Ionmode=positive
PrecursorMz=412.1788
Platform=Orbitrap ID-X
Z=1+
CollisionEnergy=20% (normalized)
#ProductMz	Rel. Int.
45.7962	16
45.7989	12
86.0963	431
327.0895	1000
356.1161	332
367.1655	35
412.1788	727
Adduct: [M+H]+
Formula: C23H26ClN3O2
Fragments: 356.1161 C19H19ClN3O2+, 327.0895 C18H16ClN2O2+, 86.0963 C5H12N+
Smiles: CC(C)(C)N1CC(c2nc3ccccc3n2CCOc2ccccc2Cl)CC1=O
